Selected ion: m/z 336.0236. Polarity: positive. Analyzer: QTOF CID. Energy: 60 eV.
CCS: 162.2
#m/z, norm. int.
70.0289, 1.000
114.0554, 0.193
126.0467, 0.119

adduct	[M+H]+
formula	C15H14BrNO3
fragments	126.0467 C10H6+; 114.0554 C5H8NO2+; 70.0289 C3H4NO+
smiles	O=C(Oc1ccc2ccccc2c1Br)N1CCOCC1
